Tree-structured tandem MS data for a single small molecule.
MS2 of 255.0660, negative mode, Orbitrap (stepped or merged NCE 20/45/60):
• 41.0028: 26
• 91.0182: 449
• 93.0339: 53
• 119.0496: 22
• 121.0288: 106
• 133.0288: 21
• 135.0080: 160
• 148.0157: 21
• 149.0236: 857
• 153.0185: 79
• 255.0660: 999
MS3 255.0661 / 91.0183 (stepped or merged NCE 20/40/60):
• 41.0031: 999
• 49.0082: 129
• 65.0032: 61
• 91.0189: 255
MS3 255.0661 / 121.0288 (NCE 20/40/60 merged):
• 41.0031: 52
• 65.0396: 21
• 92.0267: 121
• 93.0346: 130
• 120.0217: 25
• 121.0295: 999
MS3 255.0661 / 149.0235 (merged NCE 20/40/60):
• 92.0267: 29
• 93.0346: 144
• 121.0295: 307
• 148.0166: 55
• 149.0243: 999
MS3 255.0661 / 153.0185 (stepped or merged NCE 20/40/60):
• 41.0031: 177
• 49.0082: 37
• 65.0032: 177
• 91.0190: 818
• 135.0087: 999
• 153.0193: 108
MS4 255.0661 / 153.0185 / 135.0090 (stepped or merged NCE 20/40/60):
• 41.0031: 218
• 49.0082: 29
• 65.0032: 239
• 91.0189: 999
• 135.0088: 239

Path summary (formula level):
C15H11O4-, minus C9H8O3 gives C6H3O-
C15H11O4-, minus C8H6O2 gives C7H5O2-
C15H11O4-, minus C7H6O gives C8H5O3-
ADDUCT: [M-H]-
FORMULA: C15H12O4
SMILES: O=C1c2ccc(O)cc2OCC1c1ccc(O)cc1
NAME: s-dihydrodaidzein
REPORTED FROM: Pericopsis mooniana, Glycyrrhiza uralensis
